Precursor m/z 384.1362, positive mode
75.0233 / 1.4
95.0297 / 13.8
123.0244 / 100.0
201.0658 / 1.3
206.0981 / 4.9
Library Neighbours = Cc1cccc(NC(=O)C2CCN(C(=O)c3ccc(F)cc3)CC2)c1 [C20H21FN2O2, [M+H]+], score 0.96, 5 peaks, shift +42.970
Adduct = [M+H]+
Neutral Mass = 383.1281
Formula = C20H18FN3O4
Groups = amide, benzene ring, piperidine, aryl fluoride
Smiles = o1c(=O)[nH]c2cc(NC(=O)C3CCN(C(=O)c4ccc(F)cc4)CC3)ccc12
Instrument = Bruker timsTOF Pro 2
Collision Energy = 40 eV
Ccs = 196.4
